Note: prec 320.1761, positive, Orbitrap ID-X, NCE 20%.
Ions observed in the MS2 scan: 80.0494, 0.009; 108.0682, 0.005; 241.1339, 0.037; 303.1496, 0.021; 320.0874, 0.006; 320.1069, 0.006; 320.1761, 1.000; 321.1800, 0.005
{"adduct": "[M+H]+", "neutral_mass": "319.1685", "candidate_formulas": "C20H21N3O (+1.1 ppm), C10H19F2N9O (+2.4 ppm), C17H22FN3O2 (-2.4 ppm), C18H26NO2P (-4.0 ppm), C19H26ClNO (-4.6 ppm); 12 CHNOPSFCl formulas within 5 ppm", "formula": "C20H21N3O", "groups": "ketone, aniline nitrogen, benzene ring, pyridine", "smiles": "C1(=O)CC(C)(C)CC2=C1C(c1ccccn1)Nc1ccccc1N2"}
